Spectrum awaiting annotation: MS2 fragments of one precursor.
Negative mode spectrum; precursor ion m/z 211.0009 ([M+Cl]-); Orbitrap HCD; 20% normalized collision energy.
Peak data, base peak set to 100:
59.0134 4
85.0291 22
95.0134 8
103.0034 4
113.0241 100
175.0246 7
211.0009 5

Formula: C6H8O6
Smiles: O=CC(O)C1OC(=O)C(O)C1O
Name: D-Glucurono-3,6-lactone
Main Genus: Homo
